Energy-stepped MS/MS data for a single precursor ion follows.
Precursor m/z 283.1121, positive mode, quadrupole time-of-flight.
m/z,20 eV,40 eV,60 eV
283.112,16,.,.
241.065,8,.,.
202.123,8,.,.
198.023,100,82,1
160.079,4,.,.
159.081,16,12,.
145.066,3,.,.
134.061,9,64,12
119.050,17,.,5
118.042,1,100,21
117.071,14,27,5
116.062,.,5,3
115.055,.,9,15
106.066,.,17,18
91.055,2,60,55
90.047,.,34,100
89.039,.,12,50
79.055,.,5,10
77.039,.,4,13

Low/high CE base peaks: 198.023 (C8H8NO3S+) / 90.047 (C7H6+).
adduct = [M+H]+
fragments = 198.023 C8H8NO3S+; 159.081 C11H11O+; 134.061 C8H8NO+; 119.050 C8H7O+; 118.042 C8H6O+; 106.066 C7H8N+; 91.055 C7H7+; 90.047 C7H6+
formula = C13H18N2O3S
smiles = C=CCC(C)NC(=O)c1cccc(CS(N)(=O)=O)c1
